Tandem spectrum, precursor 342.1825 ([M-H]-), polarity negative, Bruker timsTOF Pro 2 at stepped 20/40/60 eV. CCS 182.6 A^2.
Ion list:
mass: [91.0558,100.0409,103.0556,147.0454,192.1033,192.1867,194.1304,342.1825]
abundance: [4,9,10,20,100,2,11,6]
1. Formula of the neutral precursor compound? C19H25N3O3
2. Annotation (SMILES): CCN(C(=O)Cc1c(C)nn(C)c1C)C(Cc1ccccc1)C(=O)O
3. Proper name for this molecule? 2-[N-ethyl-2-(1,3,5-trimethyl-1H-pyrazol-4-yl)acetamido]-3-phenylpropanoic acid
